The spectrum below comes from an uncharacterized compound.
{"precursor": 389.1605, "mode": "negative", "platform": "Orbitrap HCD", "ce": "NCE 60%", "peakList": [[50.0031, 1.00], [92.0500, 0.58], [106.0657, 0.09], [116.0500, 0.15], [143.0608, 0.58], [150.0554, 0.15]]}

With [M-H]- as the ion type, we get M = 389.1605 + 1.0073 = 390.1678.
Mass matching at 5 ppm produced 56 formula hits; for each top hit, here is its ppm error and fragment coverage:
C17H22F4N4O2 -0.3 ppm, 100%
C15H19FN10O2 +0.3 ppm, 100%
C16H23N8O2P -1.0 ppm, 100%
C22H22N4O3 -3.6 ppm, 100%
Parsimony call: C22H22N4O3 (-3.6 ppm, RDBE 14) beats C17H22F4N4O2, which covers the fragments equally but needs more heteroatom kinds.
Identify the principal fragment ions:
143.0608 C9H7N2-, loss of C13H14N2O3
116.0500 C8H6N-, loss of C14H15N3O3
106.0657 C7H8N-, loss of C15H13N3O3
50.0031 C3N-, loss of C19H21N3O3
Assign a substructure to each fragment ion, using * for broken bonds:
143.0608 *c1cnn(-c2ccccc2)c1
106.0657 *Nc1cccc(*)c1C
Correct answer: Cc1c(NC(=O)c2cnn(-c3ccccc3)c2)cccc1C(=O)N1CCOCC1 with formula C22H22N4O3
Exact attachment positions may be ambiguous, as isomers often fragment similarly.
